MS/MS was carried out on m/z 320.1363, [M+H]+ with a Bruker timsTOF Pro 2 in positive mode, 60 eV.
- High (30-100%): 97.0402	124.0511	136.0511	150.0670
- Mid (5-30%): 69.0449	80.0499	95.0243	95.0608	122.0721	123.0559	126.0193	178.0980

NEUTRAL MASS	319.1281
PRECURSOR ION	C14H18N5O4+
FRAGMENTS	150.0670 C7H8N3O+; 124.0511 C5H6N3O+; 97.0402 C4H5N2O+
FORMULA	C14H17N5O4
RDBE	9
GROUPS	amide, methoxy, aniline nitrogen, piperidine
NAME	3-methoxy-N-[1-(3-oxo-3,4-dihydropyrazin-2-yl)piperidin-3-yl]-1,2-oxazole-5-carboxamide
SMILES	COc1cc(C(=O)NC2CCCN(c3ncc[nH]c3=O)C2)on1
